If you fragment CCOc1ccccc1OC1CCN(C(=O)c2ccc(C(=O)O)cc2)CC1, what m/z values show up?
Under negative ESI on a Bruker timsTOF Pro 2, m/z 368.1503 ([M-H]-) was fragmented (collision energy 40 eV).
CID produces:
over 30%	108.022 109.030 137.061
5 to 30%	324.162
CCS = 208.1
